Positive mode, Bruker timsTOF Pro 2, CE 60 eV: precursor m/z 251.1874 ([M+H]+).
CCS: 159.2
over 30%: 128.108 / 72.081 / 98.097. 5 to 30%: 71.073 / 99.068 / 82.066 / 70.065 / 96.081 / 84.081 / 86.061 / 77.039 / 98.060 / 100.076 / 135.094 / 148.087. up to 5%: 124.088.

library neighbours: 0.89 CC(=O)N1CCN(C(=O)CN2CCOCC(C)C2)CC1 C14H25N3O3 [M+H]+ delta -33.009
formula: C13H22N4O
smiles: CC1COCCN(Cc2nnc(C3CC3)n2C)C1
name: 4-[(5-cyclopropyl-4-methyl-4H-1,2,4-triazol-3-yl)methyl]-6-methyl-1,4-oxazepane
